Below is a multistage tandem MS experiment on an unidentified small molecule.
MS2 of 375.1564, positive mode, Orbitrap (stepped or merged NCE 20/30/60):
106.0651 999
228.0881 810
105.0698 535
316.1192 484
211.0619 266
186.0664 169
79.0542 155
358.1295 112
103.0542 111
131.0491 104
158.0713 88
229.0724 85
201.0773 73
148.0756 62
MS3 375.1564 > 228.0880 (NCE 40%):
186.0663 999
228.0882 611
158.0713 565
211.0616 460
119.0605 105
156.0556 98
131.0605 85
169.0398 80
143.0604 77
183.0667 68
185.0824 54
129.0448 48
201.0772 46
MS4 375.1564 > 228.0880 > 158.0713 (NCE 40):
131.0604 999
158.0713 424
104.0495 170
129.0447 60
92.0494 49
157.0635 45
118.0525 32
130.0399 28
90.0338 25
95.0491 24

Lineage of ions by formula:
C20H19N6O2+ -(C9H9NO)-> C11H10N5O+
Adduct: [M+H]+
Formula: C20H18N6O2
Smiles: NC(=O)CC(Nc1nc2c(cnn2-c2ccccc2)c(=O)[nH]1)c1ccccc1
